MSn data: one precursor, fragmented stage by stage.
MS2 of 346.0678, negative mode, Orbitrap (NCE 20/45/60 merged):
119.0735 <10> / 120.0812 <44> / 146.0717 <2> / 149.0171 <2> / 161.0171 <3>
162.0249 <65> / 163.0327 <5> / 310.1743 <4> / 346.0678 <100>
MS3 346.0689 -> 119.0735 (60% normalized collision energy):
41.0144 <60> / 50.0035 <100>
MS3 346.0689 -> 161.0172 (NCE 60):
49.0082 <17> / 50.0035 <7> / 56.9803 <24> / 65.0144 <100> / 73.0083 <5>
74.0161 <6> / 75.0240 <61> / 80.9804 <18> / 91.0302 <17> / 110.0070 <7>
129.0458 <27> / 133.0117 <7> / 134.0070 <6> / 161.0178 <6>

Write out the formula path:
C16H16N3O2S2- -(C8H7N2O2S2)-> C8H9N-
C16H16N3O2S2- -(C8H11NO2S)-> C8H5N2S-
1. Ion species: [M-H]-
2. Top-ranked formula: C16H17N3O2S2
3. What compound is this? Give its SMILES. CCc1ccc(NS(=O)(=O)c2cc(-c3ccn[nH]3)sc2C)cc1
